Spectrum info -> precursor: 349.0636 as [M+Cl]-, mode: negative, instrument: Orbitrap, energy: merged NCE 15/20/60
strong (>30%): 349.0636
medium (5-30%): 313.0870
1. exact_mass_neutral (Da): 314.0950
2. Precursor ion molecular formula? C14H14ClN6OS-
3. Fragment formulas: 313.0870 C14H13N6OS-
4. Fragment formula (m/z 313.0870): C14H13N6OS-
5. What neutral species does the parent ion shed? ClH (hydrogen chloride) to 313.0870
6. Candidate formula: C14H14N6OS
7. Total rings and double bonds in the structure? 11
8. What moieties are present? amide, thiophene, pyrazole
9. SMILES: O=C(NCCNc1ccc(-n2cccn2)nn1)c1cccs1
